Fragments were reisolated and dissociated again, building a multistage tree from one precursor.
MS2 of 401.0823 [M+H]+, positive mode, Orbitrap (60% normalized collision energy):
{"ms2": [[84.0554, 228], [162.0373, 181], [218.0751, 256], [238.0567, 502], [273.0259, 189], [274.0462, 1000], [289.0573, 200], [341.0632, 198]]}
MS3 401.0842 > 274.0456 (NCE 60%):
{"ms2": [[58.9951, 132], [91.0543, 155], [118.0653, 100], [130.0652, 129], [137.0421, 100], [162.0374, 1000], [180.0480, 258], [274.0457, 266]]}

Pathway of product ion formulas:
C19H18ClN4O2S+ -(C4H5N3O2)-> C15H13ClNS+
{"formula": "C19H17ClN4O2S", "smiles": "C(=O)(O)CC1N=C(c2ccc(Cl)cc2)c2c(sc(C)c2C)-n2c(C)nnc21"}
